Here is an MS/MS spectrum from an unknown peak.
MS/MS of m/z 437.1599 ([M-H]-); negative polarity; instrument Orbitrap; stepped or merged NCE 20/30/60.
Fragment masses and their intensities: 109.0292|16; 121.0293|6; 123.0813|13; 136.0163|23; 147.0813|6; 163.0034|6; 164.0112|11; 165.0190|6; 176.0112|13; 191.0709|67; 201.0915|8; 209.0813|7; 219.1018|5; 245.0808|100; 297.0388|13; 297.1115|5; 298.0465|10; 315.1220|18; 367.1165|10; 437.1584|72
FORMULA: C25H26O7
CLASS: Phenylpropanoids and polyketides > Flavonoids > Flavones
SMILES: C=C(C)C(O)Cc1c(O)cc(O)c2c(=O)c(CC=C(C)C)c(-c3ccc(O)cc3O)oc12
